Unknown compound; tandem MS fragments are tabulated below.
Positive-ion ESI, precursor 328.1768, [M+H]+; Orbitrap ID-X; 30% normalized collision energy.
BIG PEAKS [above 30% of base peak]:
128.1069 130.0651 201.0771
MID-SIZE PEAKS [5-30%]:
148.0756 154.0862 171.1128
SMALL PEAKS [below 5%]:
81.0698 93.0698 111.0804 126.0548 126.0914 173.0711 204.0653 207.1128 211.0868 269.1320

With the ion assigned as [M+H]+, the free molecule has mass 328.1768 - 1.0073 = 327.1695.
Candidates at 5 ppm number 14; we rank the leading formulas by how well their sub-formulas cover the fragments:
C17H21N5O2 0.0 ppm, 99%
C12H22ClN9 +2.6 ppm, 73%
C14H22FN5O3 -3.5 ppm, 71%
C9H25N7O4S +2.0 ppm, 51%
Since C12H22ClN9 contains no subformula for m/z 128.1069, and C17H21N5O2 yields C7H14NO+, the latter is preferred.
We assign C17H21N5O2, which fits the MS/MS peaks best (0.0 ppm; RDBE = 10).
Top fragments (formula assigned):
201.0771 C10H9N4O+, loss of C7H13NO
171.1128 C8H15N2O2+, loss of C9H7N3
154.0862 C8H12NO2+, loss of C9H10N4
148.0756 C9H10NO+, loss of C8H12N4O
128.1069 C7H14NO+, loss of C10H8N4O
Result: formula C17H21N5O2, SMILES O=C(NCc1cn(-c2ccccc2)nn1)N1CCC2(CCOC2)C1
